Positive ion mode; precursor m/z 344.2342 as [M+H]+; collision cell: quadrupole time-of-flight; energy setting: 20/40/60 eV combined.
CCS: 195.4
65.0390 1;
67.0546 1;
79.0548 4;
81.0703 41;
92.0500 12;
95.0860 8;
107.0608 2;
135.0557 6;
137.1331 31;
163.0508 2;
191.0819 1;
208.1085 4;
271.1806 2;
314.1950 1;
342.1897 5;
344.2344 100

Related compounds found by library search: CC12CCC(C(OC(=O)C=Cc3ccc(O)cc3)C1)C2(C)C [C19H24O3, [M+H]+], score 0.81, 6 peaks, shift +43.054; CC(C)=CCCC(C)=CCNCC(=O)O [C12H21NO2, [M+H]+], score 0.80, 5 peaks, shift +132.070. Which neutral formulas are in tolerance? C15H32F3N3S (+0.1 ppm), C13H29N9S (+0.8 ppm), C20H29N3O2 (+2.8 ppm), C17H33N3O2S (-7.1 ppm), C17H30F5N (-8.5 ppm); 20 CHNOPSFCl formulas within 10 ppm. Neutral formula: C20H29N3O2. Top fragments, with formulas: 208.1085 C10H14N3O2+; 137.1331 C10H17+; 135.0557 C7H7N2O+; 95.0860 C7H11+; 92.0500 C6H6N+; 81.0703 C6H9+; 79.0548 C6H7+. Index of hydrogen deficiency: 8. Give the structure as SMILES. n1c(C(=O)N(C)C)ccc(C(=O)NC2CC3CCC2(C)C3(C)C)c1C.
